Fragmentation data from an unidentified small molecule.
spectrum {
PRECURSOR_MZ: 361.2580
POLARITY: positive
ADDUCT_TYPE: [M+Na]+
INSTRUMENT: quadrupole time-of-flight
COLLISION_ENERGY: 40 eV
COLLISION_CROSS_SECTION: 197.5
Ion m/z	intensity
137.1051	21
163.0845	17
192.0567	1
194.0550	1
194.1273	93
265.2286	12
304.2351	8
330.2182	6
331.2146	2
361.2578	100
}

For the [M+Na]+ case the neutral comes to 361.2580 - 22.9892 = 338.2688 Da.
How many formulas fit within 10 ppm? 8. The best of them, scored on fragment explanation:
C18H34N4O2 +1.8 ppm, 97%
C11H31FN10O +6.3 ppm, 83%
C13H32F2N8 -8.9 ppm, 25%
C16H33F3N4 +9.0 ppm, 78%
C14H30N10 +9.7 ppm, 93%
C14H30N10 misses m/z 330.2182; C18H34N4O2 gets it as C17H29N3NaO2+.
Result: C18H34N4O2 explains the most MS/MS signal at +1.8 ppm, RDBE 4.
Fragments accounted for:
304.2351 C16H31N3NaO+, loss of C2H3NO
265.2286 C16H29N2O+, loss of C2H5N2NaO
194.1273 C8H17N3NaO+, loss of C10H17NO
163.0845 C7H12N2NaO+, loss of C11H22N2O
137.1051 C6H14N2Na+, loss of C12H20N2O2
These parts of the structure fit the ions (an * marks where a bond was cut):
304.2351 *NCC1CCCCN1C(=O)NCC1CCCCC1CC
265.2286 *CC1CCCCN1C(=O)NCC1CCCCC1CC
194.1273 *N1CCCCC1CNC(=O)NC
137.1051 *NCC1CCCCN1*
The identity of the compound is CCC1CCCCC1CNC(=O)N1CCCCC1CNC(=O)NC, formula C18H34N4O2.
